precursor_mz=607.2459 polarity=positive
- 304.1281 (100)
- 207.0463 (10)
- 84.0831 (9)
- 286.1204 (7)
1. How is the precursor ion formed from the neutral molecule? [2M+H]+
2. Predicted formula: C13H16F3N3O2
3. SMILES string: NCC1CCN(C(=O)c2ncccc2OCC(F)(F)F)C1
4. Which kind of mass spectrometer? Bruker timsTOF Pro 2
5. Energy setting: stepped 20/40/60 eV
6. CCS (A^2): 228.2
